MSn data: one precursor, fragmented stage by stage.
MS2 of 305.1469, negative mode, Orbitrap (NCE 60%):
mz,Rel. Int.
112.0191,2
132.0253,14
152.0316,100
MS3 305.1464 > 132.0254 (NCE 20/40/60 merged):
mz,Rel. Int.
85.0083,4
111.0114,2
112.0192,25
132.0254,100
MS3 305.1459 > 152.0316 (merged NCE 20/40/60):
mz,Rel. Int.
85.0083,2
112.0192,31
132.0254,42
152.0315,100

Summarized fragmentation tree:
C17H19F2N2O- -(C9H16FNO)-> C8H3FN-
C17H19F2N2O- -(C9H15NO)-> C8H4F2N-
{"adduct": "[M-H]-", "formula": "C17H20F2N2O", "smiles": "c1(F)cc(F)c2cc(C(=O)NC3CCC(C)(C)CC3)[nH]c2c1"}
